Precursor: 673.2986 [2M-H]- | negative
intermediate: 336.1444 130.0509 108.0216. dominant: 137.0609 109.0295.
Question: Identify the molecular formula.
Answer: C17H23NO6
Question: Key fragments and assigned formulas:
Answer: 336.1444 C17H22NO6-, 137.0609 C8H9O2-, 130.0509 C5H8NO3-, 109.0295 C6H5O2-, 108.0216 C6H4O2-
Question: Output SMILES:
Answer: CCOc1ccccc1OCCCC(=O)N1CCOCC1C(=O)O
Question: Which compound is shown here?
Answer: 4-[4-(2-ethoxyphenoxy)butanoyl]morpholine-3-carboxylic acid
Question: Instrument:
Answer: Bruker timsTOF Pro 2
Question: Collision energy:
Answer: 60 eV
Question: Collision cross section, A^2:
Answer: 249.3
